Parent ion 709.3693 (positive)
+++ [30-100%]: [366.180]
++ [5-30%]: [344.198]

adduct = [2M+Na]+
formula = C19H25N3O3
rdbe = 9
instrument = Bruker timsTOF Pro 2
collision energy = 20 eV
ccs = 250.3
